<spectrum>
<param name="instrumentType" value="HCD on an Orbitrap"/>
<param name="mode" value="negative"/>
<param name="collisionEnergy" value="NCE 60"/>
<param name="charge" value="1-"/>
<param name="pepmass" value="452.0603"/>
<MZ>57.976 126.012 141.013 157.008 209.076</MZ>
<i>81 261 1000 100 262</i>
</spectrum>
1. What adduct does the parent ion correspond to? [M+Cl]-
2. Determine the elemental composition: C20H20ClN3O3S
3. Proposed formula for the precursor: C20H20Cl2N3O3S-
4. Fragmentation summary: 209.076 C10H13N2OS-, 141.013 C5H5N2OS-, 126.012 C6H5ClN-, 57.976 CNS-
5. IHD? 12
6. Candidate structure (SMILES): CNC(=S)N(Cc1ccc(OC)cc1)C1CC(=O)N(c2ccc(Cl)cc2)C1=O
